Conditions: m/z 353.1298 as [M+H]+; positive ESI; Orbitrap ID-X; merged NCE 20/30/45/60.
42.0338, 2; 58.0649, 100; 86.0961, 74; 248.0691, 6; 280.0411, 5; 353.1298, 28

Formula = C18H19F3N2S
Precursor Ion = C18H20F3N2S+
Diagnostic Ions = 58.0649 = dimethyliminium
Class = Benzothiazines / Phenothiazines
Groups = tertiary amine, aniline nitrogen, benzene ring, trifluoromethyl
Smiles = c1(C(F)(F)F)ccc2c(c1)N(CCCN(C)C)c1ccccc1S2
Name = triflupromazine
